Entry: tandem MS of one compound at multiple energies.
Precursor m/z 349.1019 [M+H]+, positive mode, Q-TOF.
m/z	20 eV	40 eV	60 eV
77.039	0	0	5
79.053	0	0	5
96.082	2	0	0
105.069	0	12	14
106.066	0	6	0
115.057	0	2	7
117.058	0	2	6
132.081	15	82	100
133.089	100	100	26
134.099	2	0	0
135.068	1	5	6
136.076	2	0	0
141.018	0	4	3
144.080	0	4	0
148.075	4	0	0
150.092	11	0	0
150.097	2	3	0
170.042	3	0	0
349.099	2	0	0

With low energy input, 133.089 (C9H11N+) is the prominent product ion; with high energy input, 132.081 (C9H10N+) is.
- Fragment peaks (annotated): 133.089 C9H11N+; 132.081 C9H10N+; 105.069 C8H9+
- What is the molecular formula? C17H17FN2O3S
- SMILES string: CC(=O)Nc1cc(S(=O)(=O)Nc2ccc3c(c2)CCC3)ccc1F
